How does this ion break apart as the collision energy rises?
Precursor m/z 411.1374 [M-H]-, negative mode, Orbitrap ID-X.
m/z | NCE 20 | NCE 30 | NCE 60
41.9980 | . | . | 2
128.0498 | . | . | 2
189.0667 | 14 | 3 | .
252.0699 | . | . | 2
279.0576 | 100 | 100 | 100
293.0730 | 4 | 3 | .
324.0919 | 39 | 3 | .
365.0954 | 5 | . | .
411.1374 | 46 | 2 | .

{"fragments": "324.0919 C18H13FN2O3-, 279.0576 C16H8FN2O2-", "formula": "C22H21FN2O5", "smiles": "CCOC(=O)COc1cc(-c2ccc(F)cc2)nc2ccc(NC(=O)COC)cc12", "name": "ETHYL 2-{[2-(4-FLUOROPHENYL)-6-(2-METHOXYACETAMIDO)QUINOLIN-4-YL]OXY}ACETATE"}
